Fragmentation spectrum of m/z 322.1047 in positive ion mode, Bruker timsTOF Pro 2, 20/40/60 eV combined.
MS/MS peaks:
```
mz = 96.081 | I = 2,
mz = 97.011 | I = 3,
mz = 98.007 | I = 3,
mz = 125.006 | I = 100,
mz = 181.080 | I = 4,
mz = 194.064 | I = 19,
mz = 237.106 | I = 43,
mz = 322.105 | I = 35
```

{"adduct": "[M+H]+", "neutral_mass": "321.0970", "formula": "C15H19N3OS2", "smiles": "Cc1ccc(C(=O)NC2CCN(Cc3nccs3)CC2)s1"}
